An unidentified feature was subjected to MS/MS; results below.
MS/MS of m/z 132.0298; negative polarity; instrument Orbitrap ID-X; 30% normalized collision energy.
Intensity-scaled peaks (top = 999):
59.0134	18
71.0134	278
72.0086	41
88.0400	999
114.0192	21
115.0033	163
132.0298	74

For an [M-H]- ion, the uncharged species has mass 132.0298 + 1.0073 = 133.0371 Da.
The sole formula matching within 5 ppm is C4H7NO4, at -3.2 ppm with RDBE 2.
MS2 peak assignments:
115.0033 C4H3O4-, loss of ammonia (H3N)
88.0400 C3H6NO2-, loss of carbon dioxide (CO2)
72.0086 C2H2NO2-, loss of acetic acid (C2H4O2)
71.0134 C3H3O2-, loss of CH3NO2
These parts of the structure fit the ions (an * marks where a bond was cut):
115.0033 *C(CC(=O)O)C(=O)O
72.0086 *C(N)C(=O)O
Result: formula C4H7NO4, SMILES NC(CC(=O)O)C(=O)O
Is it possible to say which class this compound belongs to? Amino acids, peptides, and analogues
Known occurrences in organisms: Caenorhabditis elegans, Homo sapiens and others
